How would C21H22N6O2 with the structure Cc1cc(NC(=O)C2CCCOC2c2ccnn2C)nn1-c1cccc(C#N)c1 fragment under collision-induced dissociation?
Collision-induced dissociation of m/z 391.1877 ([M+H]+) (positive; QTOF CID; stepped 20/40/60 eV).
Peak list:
- MID-SIZE PEAKS (5-30%): 95.061 [C5H7N2+]	121.077 [C7H9N2+]	147.092 [C9H11N2+]	165.067 [C8H9N2O2+]	175.087 [C10H11N2O+]	291.134 [C16H15N6+]	373.179 [C21H21N6O+]
- BIG PEAKS (30-100%): 167.119 [C9H15N2O+]	193.098 [C10H13N2O2+]	199.099 [C11H11N4+]	225.078 [C12H9N4O+]	391.188 [C21H23N6O2+]
CCS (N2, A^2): 185.4
